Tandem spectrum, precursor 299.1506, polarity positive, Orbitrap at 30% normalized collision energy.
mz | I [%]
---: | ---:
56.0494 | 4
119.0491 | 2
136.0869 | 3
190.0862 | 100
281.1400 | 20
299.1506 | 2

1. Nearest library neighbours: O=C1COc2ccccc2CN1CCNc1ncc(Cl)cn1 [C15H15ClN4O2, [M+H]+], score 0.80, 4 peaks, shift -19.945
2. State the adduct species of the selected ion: [M+H]+
3. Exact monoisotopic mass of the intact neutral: 298.1430
4. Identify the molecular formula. C16H18N4O2
5. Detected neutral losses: H2O (water) to 281.1400
6. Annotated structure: Cc1cnc(NCCN2Cc3ccccc3OCC2=O)nc1
